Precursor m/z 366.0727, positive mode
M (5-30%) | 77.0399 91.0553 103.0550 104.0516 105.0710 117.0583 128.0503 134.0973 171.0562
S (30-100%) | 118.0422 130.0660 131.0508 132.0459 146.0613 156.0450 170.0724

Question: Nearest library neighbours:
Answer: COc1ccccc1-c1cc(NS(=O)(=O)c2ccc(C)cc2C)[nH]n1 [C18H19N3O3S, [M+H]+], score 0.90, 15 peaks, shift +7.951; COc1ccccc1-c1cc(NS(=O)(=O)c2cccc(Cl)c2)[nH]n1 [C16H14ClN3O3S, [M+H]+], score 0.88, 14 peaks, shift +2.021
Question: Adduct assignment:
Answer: [M+H]+
Question: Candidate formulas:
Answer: C16H13F2N3O3S (+2.3 ppm), C17H20NO2PS2 (-5.2 ppm), C16H10F3N3O4 (+8.4 ppm); 134 CHNOPSFCl formulas within 10 ppm
Question: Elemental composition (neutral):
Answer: C16H13F2N3O3S
Question: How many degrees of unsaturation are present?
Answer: 11
Question: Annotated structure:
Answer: COc1ccccc1-c1cc(NS(=O)(=O)c2cc(F)cc(F)c2)[nH]n1
Question: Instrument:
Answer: Bruker timsTOF Pro 2
Question: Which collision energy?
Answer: 60 eV
Question: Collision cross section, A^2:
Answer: 182.9
